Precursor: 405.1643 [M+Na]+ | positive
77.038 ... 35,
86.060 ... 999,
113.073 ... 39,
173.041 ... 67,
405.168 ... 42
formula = C19H22N6O3
smiles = CCc1cccc(NC(=O)N2CCOCC2c2noc(-c3cnn(C)c3)n2)c1
instrument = Bruker timsTOF Pro 2
collision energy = 40 eV
ccs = 207.4
